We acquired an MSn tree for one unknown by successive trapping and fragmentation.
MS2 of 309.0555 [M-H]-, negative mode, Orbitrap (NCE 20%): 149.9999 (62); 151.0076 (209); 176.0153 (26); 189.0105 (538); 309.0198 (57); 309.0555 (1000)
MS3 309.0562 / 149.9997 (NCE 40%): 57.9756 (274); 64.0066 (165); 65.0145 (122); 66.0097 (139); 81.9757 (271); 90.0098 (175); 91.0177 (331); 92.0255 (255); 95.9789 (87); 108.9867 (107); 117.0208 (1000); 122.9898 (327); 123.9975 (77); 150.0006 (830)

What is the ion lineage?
C14H9N6OS-, minus C9H7N2O gives C5H2N4S-
Which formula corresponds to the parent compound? C14H10N6OS. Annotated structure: c1ccc(-c2nnc(CSc3ncnc4nc[nH]c34)o2)cc1.
